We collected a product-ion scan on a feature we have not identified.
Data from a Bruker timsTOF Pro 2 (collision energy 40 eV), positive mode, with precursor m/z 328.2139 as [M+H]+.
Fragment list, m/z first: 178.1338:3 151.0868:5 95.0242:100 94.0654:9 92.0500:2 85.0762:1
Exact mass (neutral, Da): 327.2059. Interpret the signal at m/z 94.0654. C6H8N+. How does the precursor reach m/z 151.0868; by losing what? C10H15N3. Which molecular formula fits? C18H25N5O. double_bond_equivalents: 9. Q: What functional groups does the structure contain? amide; tertiary amine; pyridine; piperazine; pyrazole. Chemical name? 1-(1-tert-butyl-1H-pyrazole-4-carbonyl)-4-[(pyridin-3-yl)methyl]piperazine. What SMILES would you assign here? CC(C)(C)n1cc(C(=O)N2CCN(Cc3cccnc3)CC2)cn1.
